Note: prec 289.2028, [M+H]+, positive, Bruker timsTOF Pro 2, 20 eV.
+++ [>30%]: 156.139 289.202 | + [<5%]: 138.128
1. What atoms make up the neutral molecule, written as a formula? C16H24N4O
2. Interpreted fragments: 156.139 C9H18NO+
3. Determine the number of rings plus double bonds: 7
4. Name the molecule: 2-({[1-(2-hydroxypropyl)piperidin-4-yl]methyl}(methyl)amino)pyridine-3-carbonitrile
5. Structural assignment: CC(O)CN1CCC(CN(C)c2ncccc2C#N)CC1
